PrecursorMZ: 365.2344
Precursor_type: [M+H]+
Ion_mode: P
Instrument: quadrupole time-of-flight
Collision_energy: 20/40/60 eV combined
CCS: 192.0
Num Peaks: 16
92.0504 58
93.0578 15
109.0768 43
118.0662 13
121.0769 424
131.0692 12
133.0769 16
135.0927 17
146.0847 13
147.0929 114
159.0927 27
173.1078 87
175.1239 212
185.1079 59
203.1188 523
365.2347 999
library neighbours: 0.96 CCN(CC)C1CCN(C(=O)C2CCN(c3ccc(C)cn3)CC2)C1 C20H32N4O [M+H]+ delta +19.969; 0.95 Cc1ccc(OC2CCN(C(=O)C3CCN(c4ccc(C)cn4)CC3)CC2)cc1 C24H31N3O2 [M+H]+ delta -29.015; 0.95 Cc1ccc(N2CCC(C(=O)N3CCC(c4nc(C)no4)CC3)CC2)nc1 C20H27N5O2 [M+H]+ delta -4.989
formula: C22H28N4O
precursor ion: C22H29N4O+
fragments: 203.1188 C12H15N2O+; 185.1079 C12H13N2+; 175.1239 C11H15N2+; 173.1078 C11H13N2+; 147.0929 C9H11N2+; 121.0769 C7H9N2+; 109.0768 C6H9N2+; 92.0504 C6H6N+
name: 1-[1-(5-methylpyridin-2-yl)piperidine-4-carbonyl]-N-phenylpyrrolidin-3-amine
smiles: c1cc(C)cnc1N1CCC(C(=O)N2CCC(Nc3ccccc3)C2)CC1
